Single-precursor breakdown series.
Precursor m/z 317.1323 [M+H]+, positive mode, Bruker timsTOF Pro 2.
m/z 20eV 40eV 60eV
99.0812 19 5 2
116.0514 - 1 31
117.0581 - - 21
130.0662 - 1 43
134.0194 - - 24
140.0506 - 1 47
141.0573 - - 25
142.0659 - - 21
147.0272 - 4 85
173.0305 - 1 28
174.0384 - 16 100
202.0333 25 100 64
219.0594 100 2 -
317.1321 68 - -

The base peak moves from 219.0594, C11H11N2OS+, at the lowest energy to 174.0384, C10H8NS+, at the highest.
Question: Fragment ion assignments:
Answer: 219.0594 C11H11N2OS+; 202.0333 C11H8NOS+; 174.0384 C10H8NS+; 173.0305 C10H7NS+; 99.0812 C6H11O+
Question: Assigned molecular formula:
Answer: C17H20N2O2S
Question: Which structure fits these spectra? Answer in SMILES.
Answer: Cc1ccccc1-c1nc(C(=O)NCC2(C)CCCO2)cs1
